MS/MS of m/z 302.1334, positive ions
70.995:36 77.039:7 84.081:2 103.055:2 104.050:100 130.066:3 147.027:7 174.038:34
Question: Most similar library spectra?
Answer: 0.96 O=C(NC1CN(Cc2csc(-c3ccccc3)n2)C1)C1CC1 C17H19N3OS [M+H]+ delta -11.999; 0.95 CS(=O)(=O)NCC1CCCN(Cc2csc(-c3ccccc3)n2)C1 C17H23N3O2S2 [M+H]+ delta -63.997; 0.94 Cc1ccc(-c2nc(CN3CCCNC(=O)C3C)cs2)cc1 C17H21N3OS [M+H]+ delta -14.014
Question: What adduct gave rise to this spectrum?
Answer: [M+H]+
Question: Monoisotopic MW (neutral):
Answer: 301.1249
Question: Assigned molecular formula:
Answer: C16H19N3OS
Question: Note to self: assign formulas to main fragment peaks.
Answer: 174.038 C10H8NS+; 104.050 C7H6N+; 77.039 C6H5+
Question: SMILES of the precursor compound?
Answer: c1ccccc1-c1nc(CN2CCCCC2C(N)=O)cs1
Question: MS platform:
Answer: Bruker timsTOF Pro 2
Question: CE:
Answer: 60 eV
Question: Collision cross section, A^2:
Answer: 169.1
